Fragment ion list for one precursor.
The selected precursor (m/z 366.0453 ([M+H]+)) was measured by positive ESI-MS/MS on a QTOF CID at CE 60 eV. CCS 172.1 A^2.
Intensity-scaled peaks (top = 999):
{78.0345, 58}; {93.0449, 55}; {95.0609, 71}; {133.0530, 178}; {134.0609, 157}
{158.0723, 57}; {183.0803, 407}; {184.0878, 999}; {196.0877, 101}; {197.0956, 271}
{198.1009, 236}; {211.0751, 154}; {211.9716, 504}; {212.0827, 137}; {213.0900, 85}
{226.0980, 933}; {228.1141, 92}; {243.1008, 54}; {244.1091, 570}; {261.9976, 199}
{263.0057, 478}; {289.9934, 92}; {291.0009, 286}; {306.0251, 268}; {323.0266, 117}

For [M+H]+ the neutral molecule weighs 366.0453 - 1.0073 = 365.0380.
The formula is C15H16BrN3O3 (+1.4 ppm, RDBE 9).
Explaining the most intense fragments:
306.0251 C13H13BrN3O+, loss of C2H4O2
289.9934 C12H9BrN3O+, loss of C3H8O2
261.9976 C11H9BrN3+, loss of C4H8O3
244.1091 C13H14N3O2+, loss of C2H3BrO
228.1141 C13H14N3O+, loss of C2H3BrO2
226.0980 C13H12N3O+, loss of C2H5BrO2
212.0827 C12H10N3O+, loss of C3H7BrO2
196.0877 C12H10N3+, loss of C3H7BrO3
184.0878 C11H10N3+, loss of C4H7BrO3
Compound: COC(=O)C1CCn2c(nnc2-c2cc(OC)ccc2Br)C1; Formula: C15H16BrN3O3
